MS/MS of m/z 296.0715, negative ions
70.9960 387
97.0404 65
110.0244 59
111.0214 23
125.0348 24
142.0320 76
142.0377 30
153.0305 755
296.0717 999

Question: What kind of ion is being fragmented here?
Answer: [M-H]-
Question: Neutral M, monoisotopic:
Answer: 297.0783
Question: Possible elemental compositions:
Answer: C12H15N3O4S (+1.5 ppm), C9H13F6NO3 (-4.0 ppm), C7H16ClN7O2S (+4.4 ppm); 46 CHNOPSFCl formulas within 10 ppm
Question: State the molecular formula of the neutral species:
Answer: C12H15N3O4S
Question: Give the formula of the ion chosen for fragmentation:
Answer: C12H14N3O4S-
Question: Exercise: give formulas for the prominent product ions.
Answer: 153.0305 C6H5N2O3-, 142.0377 C5H6N2O3-, 142.0320 C6H8NOS-, 110.0244 C5H4NO2-, 97.0404 C4H5N2O-
Question: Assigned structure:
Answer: COCc1nc(C)c(C(=O)NC2CCC(=O)NC2=O)s1
Question: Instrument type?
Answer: Bruker timsTOF Pro 2
Question: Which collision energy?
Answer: 20/40/60 eV combined
Question: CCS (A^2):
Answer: 170.5
